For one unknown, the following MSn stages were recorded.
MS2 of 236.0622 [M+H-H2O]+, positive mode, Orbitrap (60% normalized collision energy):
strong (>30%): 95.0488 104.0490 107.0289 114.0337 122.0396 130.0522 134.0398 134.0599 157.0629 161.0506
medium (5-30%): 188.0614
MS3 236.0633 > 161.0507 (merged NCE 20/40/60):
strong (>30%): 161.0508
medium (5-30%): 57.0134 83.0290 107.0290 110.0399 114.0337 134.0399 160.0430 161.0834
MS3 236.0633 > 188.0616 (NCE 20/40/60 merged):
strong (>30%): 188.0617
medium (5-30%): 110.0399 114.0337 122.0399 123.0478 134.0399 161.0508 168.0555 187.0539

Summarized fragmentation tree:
C11H8F2N3O+ -(CHFO)-> C10H7FN3+
Formula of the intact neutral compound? C11H9F2N3O2
Translate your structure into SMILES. O=C(O)c1cnn2c(C(F)F)cc(C3CC3)nc12
Molecule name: 5-cyclopropyl-7-(difluoromethyl)pyrazolo[1,5-a]pyrimidine-3-carboxylic acid
